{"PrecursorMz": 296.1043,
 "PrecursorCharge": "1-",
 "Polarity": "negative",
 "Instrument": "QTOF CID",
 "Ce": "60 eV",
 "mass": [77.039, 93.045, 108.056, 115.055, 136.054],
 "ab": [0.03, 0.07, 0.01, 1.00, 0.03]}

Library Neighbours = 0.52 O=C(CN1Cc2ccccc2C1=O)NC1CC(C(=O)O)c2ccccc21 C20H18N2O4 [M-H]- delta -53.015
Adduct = [M-H]-
Candidate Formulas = C16H15N3O3 (+0.8 ppm), C14H20NO4P (-4.8 ppm), C8H20ClN7OS (-7.7 ppm), C11H21F2N3S2 (-9.8 ppm); 33 CHNOPSFCl formulas within 10 ppm
Formula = C16H15N3O3
Precursor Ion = C16H14N3O3-
Groups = carboxylic acid, amide, benzene ring, pyrimidine
Smiles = Cc1cc(C(=O)NC2CC(C(=O)O)c3ccccc32)ncn1
Name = 3-(6-methylpyrimidine-4-amido)-2,3-dihydro-1H-indene-1-carboxylic acid
